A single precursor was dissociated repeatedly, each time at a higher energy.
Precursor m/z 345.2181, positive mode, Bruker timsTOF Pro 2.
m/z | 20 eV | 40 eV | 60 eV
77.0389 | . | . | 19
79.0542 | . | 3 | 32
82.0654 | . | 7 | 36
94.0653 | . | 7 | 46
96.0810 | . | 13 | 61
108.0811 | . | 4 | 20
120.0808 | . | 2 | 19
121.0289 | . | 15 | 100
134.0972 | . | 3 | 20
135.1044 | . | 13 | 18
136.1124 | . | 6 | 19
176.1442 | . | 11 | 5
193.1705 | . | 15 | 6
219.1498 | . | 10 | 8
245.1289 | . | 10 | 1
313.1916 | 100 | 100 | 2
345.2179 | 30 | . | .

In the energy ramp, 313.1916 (C19H25N2O2+) starts as the base peak and 121.0289 (C7H5O2+) ends as it.
Q: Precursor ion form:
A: [M+H]+
Q: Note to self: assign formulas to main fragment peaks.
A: 313.1916 C19H25N2O2+; 245.1289 C14H17N2O2+; 193.1705 C12H21N2+; 176.1442 C12H18N+; 136.1124 C9H14N+; 135.1044 C9H13N+; 134.0972 C9H12N+; 121.0289 C7H5O2+
Q: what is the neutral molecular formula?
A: C20H28N2O3
Q: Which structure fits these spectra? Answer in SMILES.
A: COC(C)(CN1CCC2(CC1)CNC(=O)c1ccccc1O2)C1CC1
